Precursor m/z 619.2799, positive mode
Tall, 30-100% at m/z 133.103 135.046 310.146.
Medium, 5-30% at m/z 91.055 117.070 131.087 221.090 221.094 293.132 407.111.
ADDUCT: [2M+H]+
FORMULA: C19H19NO3
SMILES: OC(=O)c1cccc(CNC(=O)CC2(c3ccccc3)CC2)c1
INSTRUMENT: Bruker timsTOF Pro 2
COLLISION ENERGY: stepped 20/40/60 eV
CCS: 240.3
